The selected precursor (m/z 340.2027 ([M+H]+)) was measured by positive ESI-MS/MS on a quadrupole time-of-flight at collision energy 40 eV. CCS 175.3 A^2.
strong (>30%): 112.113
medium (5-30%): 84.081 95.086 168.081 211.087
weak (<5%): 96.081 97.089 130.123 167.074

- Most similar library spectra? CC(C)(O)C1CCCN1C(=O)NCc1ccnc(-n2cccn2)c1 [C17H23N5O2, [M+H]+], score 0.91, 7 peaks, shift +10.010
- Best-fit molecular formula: C20H25N3O2
- Main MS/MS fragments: 211.087 C13H11N2O+; 168.081 C12H10N+; 112.113 C7H14N+; 95.086 C7H11+; 84.081 C5H10N+
- Ring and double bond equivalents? 10
- Key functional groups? alcohol; urea; benzene ring; pyridine; pyrrolidine
- Connectivity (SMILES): OC(C)(C)C1CCCN1C(=O)NCc1cccc(-c2ccccn2)c1
